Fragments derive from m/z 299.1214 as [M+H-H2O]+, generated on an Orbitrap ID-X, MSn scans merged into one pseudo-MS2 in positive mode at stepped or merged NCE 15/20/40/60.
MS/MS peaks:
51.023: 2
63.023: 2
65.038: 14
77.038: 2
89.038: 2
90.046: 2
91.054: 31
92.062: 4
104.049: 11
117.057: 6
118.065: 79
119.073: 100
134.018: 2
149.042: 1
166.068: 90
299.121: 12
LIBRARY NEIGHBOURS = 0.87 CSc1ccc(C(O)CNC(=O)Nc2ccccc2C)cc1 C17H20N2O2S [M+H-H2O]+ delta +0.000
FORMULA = C17H20N2O2S
PRECURSOR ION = C17H19N2OS+
FRAGMENTS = 166.068 C9H12NS+, 119.073 C8H9N+, 118.065 C8H8N+
DIAGNOSTIC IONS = 91.054 = benzyl/tropylium, 77.038 = phenyl
GROUPS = alcohol, urea, thioether, benzene ring
SMILES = CSc1ccc(C(O)CNC(=O)NCc2ccccc2)cc1
